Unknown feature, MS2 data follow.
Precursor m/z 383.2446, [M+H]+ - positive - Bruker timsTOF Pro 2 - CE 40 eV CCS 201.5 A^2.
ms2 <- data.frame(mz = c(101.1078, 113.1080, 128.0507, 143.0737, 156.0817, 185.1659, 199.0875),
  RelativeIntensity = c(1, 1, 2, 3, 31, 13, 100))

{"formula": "C22H30N4O2", "smiles": "C1(N2CCN(C(=O)NCCc3ccc4ccccc4n3)C(C)C2)CCOCC1"}
